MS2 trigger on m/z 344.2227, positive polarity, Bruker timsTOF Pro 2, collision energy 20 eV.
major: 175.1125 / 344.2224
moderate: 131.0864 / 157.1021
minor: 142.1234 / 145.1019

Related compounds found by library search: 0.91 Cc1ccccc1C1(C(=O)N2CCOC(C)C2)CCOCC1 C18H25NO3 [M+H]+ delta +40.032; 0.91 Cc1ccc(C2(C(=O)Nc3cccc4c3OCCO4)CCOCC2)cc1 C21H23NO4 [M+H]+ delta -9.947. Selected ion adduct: [M+H]+. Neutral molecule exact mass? 343.2147. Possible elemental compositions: C21H29NO3 (+2.0 ppm), C11H27F2N7O3 (+3.1 ppm), C15H31F2NO5 (-4.7 ppm); 20 CHNOPSFCl formulas within 10 ppm. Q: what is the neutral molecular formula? C21H29NO3. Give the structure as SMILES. Cc1ccccc1C1(C(=O)N2CCOC(C3CCC3)C2)CCOCC1.
